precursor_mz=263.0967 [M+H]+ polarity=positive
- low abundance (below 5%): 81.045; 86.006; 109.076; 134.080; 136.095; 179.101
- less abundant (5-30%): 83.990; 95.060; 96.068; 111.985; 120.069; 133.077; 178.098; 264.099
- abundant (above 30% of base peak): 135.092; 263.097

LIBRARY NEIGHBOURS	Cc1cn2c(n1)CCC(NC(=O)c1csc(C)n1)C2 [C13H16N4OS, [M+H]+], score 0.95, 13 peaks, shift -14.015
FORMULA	C12H14N4OS
PRECURSOR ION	C12H15N4OS+
FRAGMENTS	178.098 C9H12N3O+; 135.092 C8H11N2+; 111.985 C4H2NOS+
SMILES	Cc1cn2c(n1)CCC(NC(=O)c1cscn1)C2
NAME	N-{2-methyl-5H,6H,7H,8H-imidazo[1,2-a]pyridin-6-yl}-1,3-thiazole-4-carboxamide
INSTRUMENT	Bruker timsTOF Pro 2
COLLISION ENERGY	stepped 20/40/60 eV
CCS	157.6
